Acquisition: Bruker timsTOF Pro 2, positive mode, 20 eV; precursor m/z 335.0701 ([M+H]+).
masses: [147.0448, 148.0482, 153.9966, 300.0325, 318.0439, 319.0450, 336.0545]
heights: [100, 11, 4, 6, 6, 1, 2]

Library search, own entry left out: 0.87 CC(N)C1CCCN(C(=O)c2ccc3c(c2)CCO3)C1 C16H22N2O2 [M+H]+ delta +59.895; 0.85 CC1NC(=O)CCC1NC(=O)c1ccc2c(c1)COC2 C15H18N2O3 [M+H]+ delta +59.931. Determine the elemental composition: C15H14N2O5S. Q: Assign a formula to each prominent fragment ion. 318.0439 C15H12NO5S+, 300.0325 C15H10NO4S+, 153.9966 C6H4NO2S+, 147.0448 C9H7O2+. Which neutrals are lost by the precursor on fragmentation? H3N (ammonia) to 318.0439. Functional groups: amide, phenol, sulfonamide, benzene ring. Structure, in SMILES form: NS(=O)(=O)c1ccc(O)c(NC(=O)c2ccc3c(c2)CCO3)c1.
